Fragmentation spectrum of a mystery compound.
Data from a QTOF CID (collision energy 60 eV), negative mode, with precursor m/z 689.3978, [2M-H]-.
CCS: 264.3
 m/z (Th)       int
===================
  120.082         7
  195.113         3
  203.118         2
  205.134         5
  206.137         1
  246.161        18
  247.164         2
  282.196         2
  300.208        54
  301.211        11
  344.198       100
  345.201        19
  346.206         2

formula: C19H27N3O3
smiles: Cc1cccc(NC(=O)CN2CCN(C(C(=O)O)C3CC3)CC2)c1C
name: 2-cyclopropyl-2-(4-{[(2,3-dimethylphenyl)carbamoyl]methyl}piperazin-1-yl)acetic acid
